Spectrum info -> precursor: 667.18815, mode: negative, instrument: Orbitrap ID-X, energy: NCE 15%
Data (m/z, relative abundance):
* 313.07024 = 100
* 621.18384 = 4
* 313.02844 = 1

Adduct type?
[M+HCOO]-
Q: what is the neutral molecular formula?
C29H34O15
Parent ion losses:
CH2O2 (formic acid from the adduct) to 621.18384
What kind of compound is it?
Phenylpropanoids and polyketides > Flavonoids > Flavonoid glycosides
Canonical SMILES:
COc1ccc(-c2cc(=O)c3c(O)c(OC)c(OC4OC(COC5OC(C)C(O)C(O)C5O)C(O)C(O)C4O)cc3o2)cc1
Name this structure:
Pectolinarin
Which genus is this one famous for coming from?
Cirsium
